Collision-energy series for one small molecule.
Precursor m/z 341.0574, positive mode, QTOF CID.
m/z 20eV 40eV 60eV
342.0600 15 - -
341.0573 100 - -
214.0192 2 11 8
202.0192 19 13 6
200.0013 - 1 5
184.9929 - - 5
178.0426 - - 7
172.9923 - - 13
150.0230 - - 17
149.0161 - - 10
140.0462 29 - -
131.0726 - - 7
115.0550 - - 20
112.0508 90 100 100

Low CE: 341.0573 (C14H15Cl2N4O2+) most intense. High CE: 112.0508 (C4H6N3O+) most intense.
Question: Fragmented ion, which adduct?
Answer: [M+H]+
Question: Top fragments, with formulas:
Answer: 214.0192 C10H10Cl2N+; 202.0192 C9H10Cl2N+; 172.9923 C8H7Cl2+; 150.0230 C9H7Cl+; 140.0462 C5H6N3O2+; 115.0550 C9H7+; 112.0508 C4H6N3O+
Question: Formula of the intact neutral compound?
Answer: C14H14Cl2N4O2
Question: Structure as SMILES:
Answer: n1cn(C)c(=O)n1CC(=O)N1CCc2c(Cl)cc(Cl)cc2C1
